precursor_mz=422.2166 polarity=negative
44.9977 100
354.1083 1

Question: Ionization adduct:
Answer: [M+HCOO]-
Question: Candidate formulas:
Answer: C19H30F3NO3 (+1.6 ppm), C15H32N5O4P (-2.1 ppm), C17H27N7O3 (+2.3 ppm), C17H27F4N5 (-4.9 ppm); 19 CHNOPSFCl formulas within 5 ppm
Question: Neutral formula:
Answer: C17H27N7O3
Question: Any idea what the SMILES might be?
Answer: CN(C)C(=O)NCCN(C)c1ncnc2c1ncn2CC(O)C1CCCO1
Question: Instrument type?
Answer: Orbitrap ID-X
Question: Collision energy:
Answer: NCE 20%
